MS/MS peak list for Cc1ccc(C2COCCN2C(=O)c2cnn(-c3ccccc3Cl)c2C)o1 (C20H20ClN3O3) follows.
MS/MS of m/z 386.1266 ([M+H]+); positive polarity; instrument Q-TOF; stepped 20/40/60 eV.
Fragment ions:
short, <5%: 150.012	155.061	156.069 [C10H8N2+]	164.027	184.064	191.038 [C10H8ClN2+]
medium, 5-30%: 152.027	262.076 [C13H13ClN3O+]	386.127 [C20H21ClN3O3+]
tall, >30%: 219.033 [C11H8ClN2O+]
